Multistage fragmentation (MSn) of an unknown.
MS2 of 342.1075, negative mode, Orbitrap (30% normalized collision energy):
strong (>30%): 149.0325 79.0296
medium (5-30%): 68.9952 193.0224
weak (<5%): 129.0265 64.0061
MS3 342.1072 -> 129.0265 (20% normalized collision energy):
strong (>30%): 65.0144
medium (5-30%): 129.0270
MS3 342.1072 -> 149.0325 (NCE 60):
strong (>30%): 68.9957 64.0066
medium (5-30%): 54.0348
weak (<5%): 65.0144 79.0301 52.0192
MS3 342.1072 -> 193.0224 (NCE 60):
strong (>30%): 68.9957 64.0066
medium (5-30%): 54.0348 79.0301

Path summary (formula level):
C15H15F3N3O3- -(C10H12FNO3)-> C5H3F2N2-
C15H15F3N3O3- -(C10H11NO3)-> C5H4F3N2-
adduct: [M-H]-
formula: C15H16F3N3O3
smiles: COc1ccc(CNC(=O)c2cc(C(F)(F)F)nn2C)c(OC)c1
